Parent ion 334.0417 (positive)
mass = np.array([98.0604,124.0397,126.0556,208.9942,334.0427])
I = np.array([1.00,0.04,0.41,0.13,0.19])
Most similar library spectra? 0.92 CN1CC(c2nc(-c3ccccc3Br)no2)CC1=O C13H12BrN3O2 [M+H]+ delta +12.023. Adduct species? [M+H]+. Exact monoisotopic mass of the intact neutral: 333.0339. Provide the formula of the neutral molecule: C15H12ClN3O2S. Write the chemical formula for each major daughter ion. 208.9942 C9H6ClN2S+; 98.0604 C5H8NO+. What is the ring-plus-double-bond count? 11. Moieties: lactam; benzene ring; thiophene; aryl chloride. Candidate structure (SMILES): CN1CC(c2nc(-c3sc4ccccc4c3Cl)no2)CC1=O. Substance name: 4-[3-(3-chloro-1-benzothiophen-2-yl)-1,2,4-oxadiazol-5-yl]-1-methylpyrrolidin-2-one. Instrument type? Bruker timsTOF Pro 2. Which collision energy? 20 eV. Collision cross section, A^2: 181.1.
